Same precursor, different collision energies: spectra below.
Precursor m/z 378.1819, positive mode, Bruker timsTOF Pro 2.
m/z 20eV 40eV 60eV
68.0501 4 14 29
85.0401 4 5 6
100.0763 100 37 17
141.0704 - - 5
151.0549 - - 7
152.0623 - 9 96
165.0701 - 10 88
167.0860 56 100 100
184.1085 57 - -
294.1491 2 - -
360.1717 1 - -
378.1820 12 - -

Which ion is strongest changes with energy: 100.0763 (C5H10NO+) at the low end, 167.0860 (C13H11+) at the high end.
Identify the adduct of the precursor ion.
[M+H]+
Formula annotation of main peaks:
184.1085 C8H14N3O2+, 167.0860 C13H11+, 165.0701 C13H9+, 100.0763 C5H10NO+, 68.0501 C4H6N+
Empirical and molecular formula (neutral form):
C22H23N3O3
Suggested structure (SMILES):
COC1CC(c2nnc(C)o2)N(C(=O)C(c2ccccc2)c2ccccc2)C1
